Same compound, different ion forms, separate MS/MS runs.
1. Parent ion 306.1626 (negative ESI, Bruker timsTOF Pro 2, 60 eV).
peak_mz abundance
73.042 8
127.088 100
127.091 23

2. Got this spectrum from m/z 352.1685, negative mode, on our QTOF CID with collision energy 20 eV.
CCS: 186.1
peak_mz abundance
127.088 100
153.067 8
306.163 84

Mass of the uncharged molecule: 307.1699 from 306.1626 as [M-H]-; 307.1703 from 352.1685 as [M+HCOO]-.
FORMULA	C16H22FN3O2
FRAGMENTS	from the [M+HCOO]- precursor, 306.163 C16H21FN3O2-; 153.067 C7H9N2O2-; 127.088 C6H11N2O-
SMILES	Cc1ccc(C(C)NC(=O)NCC(=O)NCC2CC2)cc1F
NAME	N-(cyclopropylmethyl)-2-({[1-(3-fluoro-4-methylphenyl)ethyl]carbamoyl}amino)acetamide
